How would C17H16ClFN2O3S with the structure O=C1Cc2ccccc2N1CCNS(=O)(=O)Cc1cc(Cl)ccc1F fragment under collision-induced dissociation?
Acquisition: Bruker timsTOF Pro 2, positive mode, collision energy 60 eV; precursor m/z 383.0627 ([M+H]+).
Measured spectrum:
[91.054,2 | 107.029,7 | 108.037,5 | 116.990,3 | 117.057,3 | 132.081,6 | 143.006,100]
Ion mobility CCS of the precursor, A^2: 182.6
